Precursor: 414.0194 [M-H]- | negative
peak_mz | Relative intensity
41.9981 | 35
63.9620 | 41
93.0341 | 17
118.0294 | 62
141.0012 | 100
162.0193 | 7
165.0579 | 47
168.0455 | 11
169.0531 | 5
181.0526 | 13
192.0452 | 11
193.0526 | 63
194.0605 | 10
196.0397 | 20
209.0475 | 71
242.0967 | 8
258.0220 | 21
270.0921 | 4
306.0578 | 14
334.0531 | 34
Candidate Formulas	C21H15ClFNOS2 (-0.2 ppm), C10H9ClF3N7O6 (+2.9 ppm), C20H14ClNO5S (-3.5 ppm); 123 CHNOPSFCl formulas within 5 ppm
Formula	C20H14ClNO5S
Precursor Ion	C20H13ClNO5S-
Class	Benzene and substituted derivatives / Anilides
Smiles	O=C(Nc1ccccc1C(=O)O)c1cc(S(=O)(=O)c2ccccc2)ccc1Cl
Instrument	Orbitrap ID-X
Collision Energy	NCE 60
